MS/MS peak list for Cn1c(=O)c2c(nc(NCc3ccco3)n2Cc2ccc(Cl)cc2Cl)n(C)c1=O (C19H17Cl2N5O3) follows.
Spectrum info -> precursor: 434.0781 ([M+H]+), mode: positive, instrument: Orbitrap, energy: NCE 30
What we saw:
W (≤ 5 %): 207.0755,238.0945. M (5–30 %): 194.0673,220.0831,239.0030,275.1022,330.0764,331.0839,434.0800. S (> 30 %): 81.0331,158.9762,366.0528.
